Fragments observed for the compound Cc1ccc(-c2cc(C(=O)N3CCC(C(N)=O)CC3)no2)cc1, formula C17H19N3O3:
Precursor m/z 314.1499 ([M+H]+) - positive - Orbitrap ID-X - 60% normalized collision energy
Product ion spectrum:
67.054/30% [C5H7+]|82.065/11% [C5H8N+]|105.070/18%|110.060/15% [C6H8NO+]|119.049/100%|130.065/14% [C9H8N+]|144.080/39% [C10H10N+]|204.066/44%
